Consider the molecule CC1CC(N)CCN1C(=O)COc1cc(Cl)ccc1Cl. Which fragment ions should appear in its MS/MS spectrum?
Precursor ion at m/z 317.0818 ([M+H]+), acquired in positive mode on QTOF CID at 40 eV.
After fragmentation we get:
69.0712 (2) <C5H9+>; 82.0654 (14) <C5H8N+>; 96.0814 (14) <C6H10N+>; 97.0895 (9) <C6H11N+>; 98.0966 (22) <C6H12N+>; 111.0004 (23) <C6H4Cl+>; 111.1054 (3) <C7H13N+>; 139.1006 (3) <C8H13NO+>; 144.9618 (14) <C6H3Cl2+>; 146.9766 (37) <C6H5Cl2+>; 174.9719 (100) <C7H5Cl2O+>; 188.9877 (9)
CCS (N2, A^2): 172.5
